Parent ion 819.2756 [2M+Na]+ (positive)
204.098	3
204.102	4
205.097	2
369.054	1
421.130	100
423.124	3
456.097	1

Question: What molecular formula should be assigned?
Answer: C20H22N4O3S
Question: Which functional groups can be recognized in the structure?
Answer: methoxy; urea; benzene ring; pyrrolidine; furan
Question: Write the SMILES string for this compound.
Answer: COCc1ccc(C2CCCN2C(=O)NCc2nnc(-c3ccccc3)s2)o1
Question: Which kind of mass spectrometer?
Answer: Bruker timsTOF Pro 2
Question: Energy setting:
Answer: stepped 20/40/60 eV
